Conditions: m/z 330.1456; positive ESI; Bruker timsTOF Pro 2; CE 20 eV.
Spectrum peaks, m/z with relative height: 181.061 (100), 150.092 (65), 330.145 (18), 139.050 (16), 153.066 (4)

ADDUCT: [M+H]+
NEUTRAL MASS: 329.1376
PRECURSOR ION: C17H20N3O4+
FRAGMENTS: 181.061 C8H9N2O3+; 153.066 C7H9N2O2+; 150.092 C9H12NO+; 139.050 C6H7N2O2+
FORMULA: C17H19N3O4
RDBE: 10
GROUPS: amide; phenol; benzene ring; pyrimidine
SMILES: Cc1[nH]c(=O)[nH]c(=O)c1CCC(=O)N1CCc2ccc(O)cc2C1
